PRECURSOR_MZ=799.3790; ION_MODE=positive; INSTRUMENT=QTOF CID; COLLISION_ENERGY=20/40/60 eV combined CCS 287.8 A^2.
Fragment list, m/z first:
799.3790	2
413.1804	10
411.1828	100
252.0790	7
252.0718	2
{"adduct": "[2M+Na]+", "formula": "C20H28N4O2S", "fragments": "411.1828 C20H28N4NaO2S+", "name": "2-{[5-(4-tert-butylphenyl)-1,3,4-oxadiazol-2-yl]sulfanyl}-1-(4-methylpiperazin-1-yl)propan-1-one", "smiles": "CC(Sc1nnc(-c2ccc(C(C)(C)C)cc2)o1)C(=O)N1CCN(C)CC1"}
